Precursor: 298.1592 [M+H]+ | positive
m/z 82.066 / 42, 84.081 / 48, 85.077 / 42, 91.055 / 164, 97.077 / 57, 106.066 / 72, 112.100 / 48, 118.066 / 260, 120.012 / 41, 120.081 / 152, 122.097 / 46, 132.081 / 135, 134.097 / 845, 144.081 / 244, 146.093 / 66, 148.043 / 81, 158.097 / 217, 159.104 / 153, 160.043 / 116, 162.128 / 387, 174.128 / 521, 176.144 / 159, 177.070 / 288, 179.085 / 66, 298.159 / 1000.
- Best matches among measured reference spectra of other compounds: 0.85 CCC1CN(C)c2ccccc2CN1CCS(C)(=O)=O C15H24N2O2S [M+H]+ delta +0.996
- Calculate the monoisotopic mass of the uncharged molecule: 297.1511
- Which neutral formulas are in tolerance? C14H23N3O2S (+2.8 ppm), C12H28NO3PS (-2.8 ppm), C19H20FNO (-3.3 ppm), C13H28ClNO2S (-3.4 ppm); 20 CHNOPSFCl formulas within 10 ppm
- What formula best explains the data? C14H23N3O2S
- Loss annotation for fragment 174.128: C2H8N2O2S
- Class-specific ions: 91.055 = benzyl/tropylium
- What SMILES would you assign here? CCC1CN(C)c2ccccc2CN1CCS(N)(=O)=O
- MS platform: Bruker timsTOF Pro 2
- Energy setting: 20/40/60 eV combined
- Collision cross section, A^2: 164.3
